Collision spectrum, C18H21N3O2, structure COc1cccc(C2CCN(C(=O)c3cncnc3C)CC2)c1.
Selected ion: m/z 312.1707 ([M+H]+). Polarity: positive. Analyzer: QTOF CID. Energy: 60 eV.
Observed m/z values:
94.030 (100), 121.041 (72) (C6H5N2O+), 93.045 (28) (C5H5N2+), 123.056 (28) (C6H7N2O+), 96.045 (23) (C5H6NO+), 121.066 (17) (C8H9O+), 91.055 (14) (C7H7+), 145.067 (8) (C10H9O+), 84.082 (8) (C5H10N+), 192.139 (7) (C12H18NO+), 115.054 (6) (C9H7+), 66.035 (5) (C4H4N+), 131.050 (4) (C9H7O+), 133.065 (4) (C9H9O+), 117.070 (4) (C9H9+), 160.089 (4) (C9H10N3+)
